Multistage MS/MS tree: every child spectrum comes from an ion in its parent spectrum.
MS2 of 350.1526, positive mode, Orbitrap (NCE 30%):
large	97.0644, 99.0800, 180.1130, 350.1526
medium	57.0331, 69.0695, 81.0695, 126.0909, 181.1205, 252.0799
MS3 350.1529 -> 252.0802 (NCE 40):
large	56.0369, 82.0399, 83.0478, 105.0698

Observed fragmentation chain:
C17H24N3O3S+ -(C6H10O)-> C11H14N3O2S+
Ion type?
[M+H]+
What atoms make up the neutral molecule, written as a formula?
C17H23N3O3S
Enter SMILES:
O=S(=O)(Nc1cnn(CC2CCOCC2)c1)c1cc(C)ccc1C
